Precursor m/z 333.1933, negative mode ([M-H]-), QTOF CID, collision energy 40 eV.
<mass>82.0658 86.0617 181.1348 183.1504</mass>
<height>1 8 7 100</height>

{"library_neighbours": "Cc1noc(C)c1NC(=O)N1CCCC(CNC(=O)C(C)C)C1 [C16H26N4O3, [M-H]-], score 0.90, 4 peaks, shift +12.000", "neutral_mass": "334.2005", "formula": "C17H26N4O3", "groups": "amide; urea; pyridine; piperidine", "smiles": "CC(C)C(=O)NCC1CCCN(C(=O)Nc2cccn(C)c2=O)C1"}
